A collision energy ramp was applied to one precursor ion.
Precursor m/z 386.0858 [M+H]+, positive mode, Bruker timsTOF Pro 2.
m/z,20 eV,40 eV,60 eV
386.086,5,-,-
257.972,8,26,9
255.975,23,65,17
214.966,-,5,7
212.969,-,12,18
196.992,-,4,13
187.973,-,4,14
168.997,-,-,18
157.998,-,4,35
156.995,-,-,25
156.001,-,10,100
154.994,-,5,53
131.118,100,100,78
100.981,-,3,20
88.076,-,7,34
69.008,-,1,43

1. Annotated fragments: 255.975 C9H4ClFN3OS+; 212.969 C8H3ClFN2S+; 131.118 C6H15N2O+; 88.076 C4H10NO+; 69.008 C2HN2O+
2. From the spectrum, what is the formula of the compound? C15H17ClFN5O2S
3. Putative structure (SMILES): O=C(Nc1nnc(-c2c(F)cccc2Cl)s1)N1CCN(CCO)CC1
